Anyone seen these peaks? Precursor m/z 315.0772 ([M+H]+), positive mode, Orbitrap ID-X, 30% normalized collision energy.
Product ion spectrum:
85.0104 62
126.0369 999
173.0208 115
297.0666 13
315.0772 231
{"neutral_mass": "314.0701", "precursor_ion": "C14H14F3N2OS+", "fragments": "173.0208 C8H4F3O+; 126.0369 C6H8NS+", "formula": "C14H13F3N2OS", "rdbe": "8", "groups": "amide; benzene ring; thiazole; trifluoromethyl", "smiles": "Cc1nc(CCNC(=O)c2ccc(C(F)(F)F)cc2)cs1"}
